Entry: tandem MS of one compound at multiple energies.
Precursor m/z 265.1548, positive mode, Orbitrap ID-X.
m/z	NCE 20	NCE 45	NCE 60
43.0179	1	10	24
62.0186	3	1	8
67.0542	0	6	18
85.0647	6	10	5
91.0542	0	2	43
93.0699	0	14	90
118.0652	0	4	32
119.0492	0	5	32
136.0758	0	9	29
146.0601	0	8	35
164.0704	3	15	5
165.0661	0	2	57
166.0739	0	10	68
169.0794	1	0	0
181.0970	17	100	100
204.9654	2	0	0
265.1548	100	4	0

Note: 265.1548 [C14H21N2O3+] is the top peak at low CE, replaced by 181.0970 [C9H13N2O2+] once the energy is high.
ADDUCT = [M+H]+
FRAGMENTS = 181.0970 C9H13N2O2+, 166.0739 C8H10N2O2+, 165.0661 C8H9N2O2+, 164.0704 C9H10NO2+, 146.0601 C9H8NO+, 136.0758 C8H10NO+, 119.0492 C8H7O+, 118.0652 C8H8N+
FORMULA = C14H20N2O3
SMILES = CC(C)c1cc(C(=O)NC2(C)CCOC2)cc(=O)[nH]1
